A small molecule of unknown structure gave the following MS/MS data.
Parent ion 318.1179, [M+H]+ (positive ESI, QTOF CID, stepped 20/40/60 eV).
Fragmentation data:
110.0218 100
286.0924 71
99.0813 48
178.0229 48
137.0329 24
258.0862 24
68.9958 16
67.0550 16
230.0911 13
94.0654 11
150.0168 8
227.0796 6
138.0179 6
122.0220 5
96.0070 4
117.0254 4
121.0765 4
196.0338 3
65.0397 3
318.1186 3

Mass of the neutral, [M+H]+ basis: 318.1179 - 1.0073 = 317.1106 Da
Considering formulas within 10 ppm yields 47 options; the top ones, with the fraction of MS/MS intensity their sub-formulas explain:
C12H14F3N5O2 +2.1 ppm, 100%
C10H19N7OS2 +4.3 ppm, 93%
C15H13F2N5O +5.7 ppm, 95%
C12H20ClN5OS +9.2 ppm, 95%
The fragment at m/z 68.9958 argues against C15H13F2N5O, since only C12H14F3N5O2 gives a fit, namely CF3+.
best_formula=C12H14F3N5O2 ppm_error=+2.1 rdbe=7
What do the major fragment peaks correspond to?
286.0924 C11H11F3N5O+, loss of methanol (CH4O)
121.0765 C7H9N2+, loss of C5H6F3N3O2
117.0254 C4H3F2N2+, loss of C8H12FN3O2
99.0813 C6H11O+, loss of C6H4F3N5O
96.0070 C4H2NO2+, loss of C8H13F3N4
68.9958 CF3+, loss of C11H15N5O2
67.0550 C5H7+, loss of C7H8F3N5O2
Fragment-to-structure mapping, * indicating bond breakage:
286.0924 *C1(c2noc(-c3nnn(C)c3C(F)(F)F)n2)CCCC1
99.0813 *C1(OC)CCCC1
68.9958 *C(F)(F)F
67.0550 *C1(*)CCCC1
These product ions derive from COC1(c2noc(-c3nnn(C)c3C(F)(F)F)n2)CCCC1, molecular formula C12H14F3N5O2.
